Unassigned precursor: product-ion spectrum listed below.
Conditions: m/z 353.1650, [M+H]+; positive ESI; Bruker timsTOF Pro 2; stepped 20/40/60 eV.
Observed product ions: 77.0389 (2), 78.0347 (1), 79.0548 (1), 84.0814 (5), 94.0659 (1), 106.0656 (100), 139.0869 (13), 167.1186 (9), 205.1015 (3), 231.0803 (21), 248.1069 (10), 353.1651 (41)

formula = C16H24N4O3S
smiles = C1C(N2CCCS2(=O)=O)CCCN1C(=O)NCCc1ccncc1
